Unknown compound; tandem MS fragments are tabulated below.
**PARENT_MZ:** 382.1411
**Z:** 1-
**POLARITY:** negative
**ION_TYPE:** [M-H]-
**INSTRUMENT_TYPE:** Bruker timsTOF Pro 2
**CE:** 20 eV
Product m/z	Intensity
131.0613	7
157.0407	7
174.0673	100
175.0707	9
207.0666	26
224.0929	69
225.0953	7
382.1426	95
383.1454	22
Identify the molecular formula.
C20H21N3O5
Give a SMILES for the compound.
COc1ccc(C(CC(=O)O)NC(=O)Cc2n[nH]c3ccccc23)cc1OC
